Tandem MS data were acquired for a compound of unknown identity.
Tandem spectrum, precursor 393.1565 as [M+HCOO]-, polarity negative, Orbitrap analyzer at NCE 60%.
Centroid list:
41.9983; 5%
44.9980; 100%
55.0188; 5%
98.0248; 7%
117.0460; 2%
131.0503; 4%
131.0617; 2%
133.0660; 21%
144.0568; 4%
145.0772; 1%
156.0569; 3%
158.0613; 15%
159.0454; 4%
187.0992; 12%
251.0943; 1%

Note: [M+HCOO]- assumed; M = 393.1565 - 44.9982 = 348.1583 Da.
Of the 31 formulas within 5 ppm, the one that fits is C20H20N4O2 (-0.9 ppm, RDBE 13).
Key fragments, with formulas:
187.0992 C10H11N4-, loss of C11H10O4
158.0613 C10H8NO-, loss of C11H13N3O3
133.0660 C9H9O-, loss of C12H12N4O3
98.0248 C4H4NO2-, loss of C17H17N3O2
41.9983 CNO-, loss of C20H21N3O3; cyanate
Substructure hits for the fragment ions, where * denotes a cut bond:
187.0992 *NCc1cccnc1-c1cnn(C)c1
133.0660 *CCC(=O)c1ccccc1
98.0248 *NC(=O)CCC(*)=O
Spectrum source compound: Cn1cc(-c2ncccc2CNC(=O)CCC(=O)c2ccccc2)cn1, C20H20N4O2.
